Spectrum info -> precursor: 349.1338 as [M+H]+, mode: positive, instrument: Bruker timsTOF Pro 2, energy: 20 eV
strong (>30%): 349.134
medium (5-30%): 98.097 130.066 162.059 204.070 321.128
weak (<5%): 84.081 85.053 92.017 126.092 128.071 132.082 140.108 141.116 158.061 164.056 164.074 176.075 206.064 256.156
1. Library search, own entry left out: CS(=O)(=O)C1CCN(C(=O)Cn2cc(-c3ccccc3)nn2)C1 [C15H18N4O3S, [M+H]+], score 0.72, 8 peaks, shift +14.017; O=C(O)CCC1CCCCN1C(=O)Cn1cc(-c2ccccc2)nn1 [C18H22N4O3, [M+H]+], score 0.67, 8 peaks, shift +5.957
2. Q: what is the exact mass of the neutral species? 348.1256
3. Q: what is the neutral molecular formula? C16H20N4O3S
4. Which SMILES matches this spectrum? C(C(=O)N1CCS(=O)(=O)C(C)(C)C1)n1cc(-c2ccccc2)nn1
